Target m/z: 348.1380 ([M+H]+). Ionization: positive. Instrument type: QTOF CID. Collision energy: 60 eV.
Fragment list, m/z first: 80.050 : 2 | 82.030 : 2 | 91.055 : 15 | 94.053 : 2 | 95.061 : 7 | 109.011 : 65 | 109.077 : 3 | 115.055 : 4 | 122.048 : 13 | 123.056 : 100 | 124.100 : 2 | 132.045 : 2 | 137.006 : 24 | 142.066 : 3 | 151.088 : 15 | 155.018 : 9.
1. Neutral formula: C17H21N3O3S
2. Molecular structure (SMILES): CCn1nc(C)c(C(=O)N2CCS(=O)(=O)c3ccccc3C2)c1C
